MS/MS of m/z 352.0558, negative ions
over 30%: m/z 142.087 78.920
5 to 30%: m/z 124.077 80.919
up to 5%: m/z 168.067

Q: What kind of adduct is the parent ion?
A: [M-H]-
Q: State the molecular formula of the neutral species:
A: C16H20BrNO3
Q: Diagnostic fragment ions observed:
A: 78.920 = bromide
Q: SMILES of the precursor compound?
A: Cc1ccc(CC(=O)NC2CCC(C(=O)O)CC2)cc1Br
Q: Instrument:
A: Bruker timsTOF Pro 2
Q: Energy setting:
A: 60 eV
Q: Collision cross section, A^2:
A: 178.4
